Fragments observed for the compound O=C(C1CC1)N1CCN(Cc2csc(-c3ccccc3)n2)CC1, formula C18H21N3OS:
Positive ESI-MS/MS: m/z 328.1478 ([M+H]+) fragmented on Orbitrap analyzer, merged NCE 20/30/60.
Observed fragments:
intense (>30%) | 70.995 / 174.037 [C10H8NS+] / 328.148 [C18H22N3OS+]
moderate (5-30%) | 44.979 / 104.049 [C7H6N+] / 260.122 [C14H18N3S+]
faint (<5%) | 69.033 [C4H5O+] / 112.076 [C6H10NO+] / 147.026
